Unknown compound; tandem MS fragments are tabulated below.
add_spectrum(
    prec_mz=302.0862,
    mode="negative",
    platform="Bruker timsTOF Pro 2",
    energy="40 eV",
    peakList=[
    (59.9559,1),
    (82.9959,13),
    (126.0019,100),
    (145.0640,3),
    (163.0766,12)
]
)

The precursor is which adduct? [M-H]-
Monoisotopic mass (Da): 303.0929
Looking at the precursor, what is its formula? C16H16NO3S-
Loss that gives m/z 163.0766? C6H5NOS
Candidate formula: C16H17NO3S
Functional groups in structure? carboxylic acid, amide, benzene ring, thiophene
Exam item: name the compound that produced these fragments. 2-[(4-methylphenyl)methyl]-3-[(thiophen-3-yl)formamido]propanoic acid
Resolved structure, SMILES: Cc1ccc(CC(CNC(=O)c2ccsc2)C(=O)O)cc1
